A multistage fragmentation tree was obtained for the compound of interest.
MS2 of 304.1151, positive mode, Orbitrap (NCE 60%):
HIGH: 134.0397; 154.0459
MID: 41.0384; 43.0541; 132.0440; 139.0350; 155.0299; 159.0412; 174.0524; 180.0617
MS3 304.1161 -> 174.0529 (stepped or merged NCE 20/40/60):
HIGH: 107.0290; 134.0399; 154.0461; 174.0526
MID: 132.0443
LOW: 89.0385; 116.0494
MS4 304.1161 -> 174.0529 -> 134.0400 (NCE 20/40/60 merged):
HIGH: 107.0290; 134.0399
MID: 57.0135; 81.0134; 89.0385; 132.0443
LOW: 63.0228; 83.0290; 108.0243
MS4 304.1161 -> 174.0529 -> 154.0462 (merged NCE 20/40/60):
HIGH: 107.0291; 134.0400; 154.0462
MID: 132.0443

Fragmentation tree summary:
C14H17F3NO3+ -(C6H10O3)-> C8H7F3N+ -(F2H2)-> C8H5FN+
C14H17F3NO3+ -(C6H10O3)-> C8H7F3N+ -(FH)-> C8H6F2N+
So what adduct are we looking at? [M+H]+. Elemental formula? C14H16F3NO3. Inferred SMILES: COC(C(=O)NC1CC(O)C1)c1ccccc1C(F)(F)F. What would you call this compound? 2-methoxy-N-[(1r,3r)-3-hydroxycyclobutyl]-2-[2-(trifluoromethyl)phenyl]acetamide.
